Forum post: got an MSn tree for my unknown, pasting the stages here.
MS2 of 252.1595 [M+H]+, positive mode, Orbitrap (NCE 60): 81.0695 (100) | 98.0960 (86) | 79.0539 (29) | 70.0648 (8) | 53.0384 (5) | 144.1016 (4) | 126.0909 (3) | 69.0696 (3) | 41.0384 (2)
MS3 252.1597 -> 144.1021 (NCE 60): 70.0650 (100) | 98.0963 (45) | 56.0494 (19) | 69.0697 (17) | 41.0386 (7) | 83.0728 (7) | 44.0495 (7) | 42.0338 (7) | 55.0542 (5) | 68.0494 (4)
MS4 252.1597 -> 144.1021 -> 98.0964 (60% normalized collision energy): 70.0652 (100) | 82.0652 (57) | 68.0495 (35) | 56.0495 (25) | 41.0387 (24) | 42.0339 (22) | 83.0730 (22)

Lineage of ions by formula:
C14H22NO3+ -(C7H8O)-> C7H14NO2+ -(CH2O2)-> C6H12N+
Formula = C14H21NO3
Smiles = CC1(C(=O)O)CCCN(C(=O)C2CC=CCC2)C1
